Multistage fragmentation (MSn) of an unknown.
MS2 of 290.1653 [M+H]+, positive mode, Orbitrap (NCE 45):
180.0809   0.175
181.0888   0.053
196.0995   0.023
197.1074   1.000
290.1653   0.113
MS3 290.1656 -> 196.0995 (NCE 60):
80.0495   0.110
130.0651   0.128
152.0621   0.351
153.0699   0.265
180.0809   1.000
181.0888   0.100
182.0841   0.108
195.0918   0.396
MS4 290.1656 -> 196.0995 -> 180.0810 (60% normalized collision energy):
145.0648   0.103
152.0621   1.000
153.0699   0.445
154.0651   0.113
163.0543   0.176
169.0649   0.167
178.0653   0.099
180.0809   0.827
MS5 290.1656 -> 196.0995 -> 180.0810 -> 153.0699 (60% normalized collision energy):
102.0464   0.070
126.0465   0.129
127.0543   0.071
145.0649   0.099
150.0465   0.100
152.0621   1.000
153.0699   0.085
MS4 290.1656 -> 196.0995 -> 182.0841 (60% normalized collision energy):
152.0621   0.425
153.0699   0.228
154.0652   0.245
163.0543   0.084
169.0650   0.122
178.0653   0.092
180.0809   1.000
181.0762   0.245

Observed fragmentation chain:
C19H20N3+ -(C6H8N)-> C13H12N2+ -(H2N)-> C13H10N+ -(CHN)-> C12H9+
C19H20N3+ -(C6H8N)-> C13H12N2+ -(CH2)-> C12H10N2+
1. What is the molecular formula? C19H19N3
2. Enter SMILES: Nc1ccc(C(c2ccc(N)cc2)c2ccc(N)cc2)cc1
